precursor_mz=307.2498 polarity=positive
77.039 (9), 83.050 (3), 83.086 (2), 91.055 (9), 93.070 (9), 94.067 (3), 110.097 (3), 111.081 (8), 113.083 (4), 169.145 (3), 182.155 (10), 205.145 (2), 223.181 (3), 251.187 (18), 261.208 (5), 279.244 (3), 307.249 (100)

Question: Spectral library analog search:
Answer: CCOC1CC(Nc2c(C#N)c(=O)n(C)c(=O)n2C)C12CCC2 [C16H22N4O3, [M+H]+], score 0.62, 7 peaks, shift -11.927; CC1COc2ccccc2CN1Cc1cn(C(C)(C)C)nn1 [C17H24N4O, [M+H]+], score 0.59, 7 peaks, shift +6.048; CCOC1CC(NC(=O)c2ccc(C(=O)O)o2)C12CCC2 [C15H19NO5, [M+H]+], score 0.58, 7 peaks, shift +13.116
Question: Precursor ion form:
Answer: [M+H]+
Question: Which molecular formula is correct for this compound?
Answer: C17H30N4O
Question: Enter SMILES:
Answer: CCOC1CC(N(C)Cc2cn(C(C)(C)C)nn2)C12CCC2
Question: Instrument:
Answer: Bruker timsTOF Pro 2
Question: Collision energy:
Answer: 20/40/60 eV combined
Question: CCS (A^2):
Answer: 179.8
